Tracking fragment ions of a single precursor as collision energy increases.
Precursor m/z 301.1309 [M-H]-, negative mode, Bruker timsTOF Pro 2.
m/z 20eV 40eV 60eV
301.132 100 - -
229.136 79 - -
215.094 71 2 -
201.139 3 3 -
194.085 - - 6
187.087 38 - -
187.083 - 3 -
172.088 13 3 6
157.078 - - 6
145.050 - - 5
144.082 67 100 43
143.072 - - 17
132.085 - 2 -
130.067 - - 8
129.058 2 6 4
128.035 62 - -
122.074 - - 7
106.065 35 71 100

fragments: 215.094 C11H11N4O-, 172.088 C10H10N3-, 128.035 C5H6NO3-
formula: C15H18N4O3
smiles: Cc1cccc(-n2nnc(C(=O)NCC(C)C(=O)O)c2C)c1
